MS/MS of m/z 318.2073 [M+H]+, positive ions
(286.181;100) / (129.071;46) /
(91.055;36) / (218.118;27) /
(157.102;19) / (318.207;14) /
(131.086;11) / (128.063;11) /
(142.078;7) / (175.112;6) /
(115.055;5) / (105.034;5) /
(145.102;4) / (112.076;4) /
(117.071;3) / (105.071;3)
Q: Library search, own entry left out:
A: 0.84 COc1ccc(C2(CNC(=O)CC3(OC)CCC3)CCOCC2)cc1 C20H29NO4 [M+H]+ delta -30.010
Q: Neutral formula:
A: C19H27NO3
Q: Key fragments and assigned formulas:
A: 286.181 C18H24NO2+, 218.118 C13H16NO2+, 157.102 C12H13+, 129.071 C10H9+, 91.055 C7H7+
Q: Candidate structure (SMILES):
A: COC1(CC(=O)NCC2(c3ccccc3)CCOCC2)CCC1
Q: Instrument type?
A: Bruker timsTOF Pro 2
Q: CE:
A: 20/40/60 eV combined
Q: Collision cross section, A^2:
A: 177.6
